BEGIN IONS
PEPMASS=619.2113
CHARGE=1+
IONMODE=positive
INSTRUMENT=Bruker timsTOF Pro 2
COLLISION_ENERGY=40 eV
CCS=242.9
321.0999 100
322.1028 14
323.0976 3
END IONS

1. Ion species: [2M+Na]+
2. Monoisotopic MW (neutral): 298.1100
3. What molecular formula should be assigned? C12H18N4O3S
